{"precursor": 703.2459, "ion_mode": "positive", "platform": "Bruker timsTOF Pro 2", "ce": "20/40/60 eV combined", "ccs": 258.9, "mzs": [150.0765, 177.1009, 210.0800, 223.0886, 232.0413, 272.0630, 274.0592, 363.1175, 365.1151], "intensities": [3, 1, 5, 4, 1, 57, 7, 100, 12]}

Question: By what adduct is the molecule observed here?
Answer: [2M+Na]+
Question: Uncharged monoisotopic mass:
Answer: 340.1279
Question: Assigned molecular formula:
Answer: C16H24N2O2S2
Question: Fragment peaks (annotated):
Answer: 223.0886 C9H16N2NaOS+
Question: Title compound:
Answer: 2,6-dimethyl-N-(2-phenylmethanesulfinylethyl)thiomorpholine-4-carboxamide
Question: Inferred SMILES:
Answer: CC1CN(C(=O)NCCS(=O)Cc2ccccc2)CC(C)S1
